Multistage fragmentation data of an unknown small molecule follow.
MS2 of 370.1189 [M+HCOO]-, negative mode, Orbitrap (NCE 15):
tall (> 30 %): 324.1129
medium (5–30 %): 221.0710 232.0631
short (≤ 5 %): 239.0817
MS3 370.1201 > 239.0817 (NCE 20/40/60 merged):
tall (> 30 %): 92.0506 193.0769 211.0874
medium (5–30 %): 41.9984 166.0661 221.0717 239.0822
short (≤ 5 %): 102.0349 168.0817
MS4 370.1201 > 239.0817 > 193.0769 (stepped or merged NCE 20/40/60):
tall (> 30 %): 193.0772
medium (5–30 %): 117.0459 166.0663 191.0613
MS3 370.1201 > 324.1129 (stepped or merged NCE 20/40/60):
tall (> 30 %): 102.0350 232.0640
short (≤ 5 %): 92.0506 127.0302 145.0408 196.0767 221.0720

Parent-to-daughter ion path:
C22H16N3O3- -(CH2O2)-> C21H14N3O-
Formula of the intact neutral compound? C21H15N3O. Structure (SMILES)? N#Cc1ccc(C=Nc2ccccc2C(=O)Nc2ccccc2)cc1.
